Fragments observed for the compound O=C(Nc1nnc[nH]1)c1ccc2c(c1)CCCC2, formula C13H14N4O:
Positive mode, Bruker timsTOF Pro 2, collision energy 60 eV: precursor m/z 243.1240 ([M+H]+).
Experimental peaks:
over 30%: m/z 91.0545	116.0625
5 to 30%: m/z 103.0545	115.0550	128.0626	129.0700	131.0858
up to 5%: m/z 65.0387	127.0545	159.0816
Ion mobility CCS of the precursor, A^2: 159.1
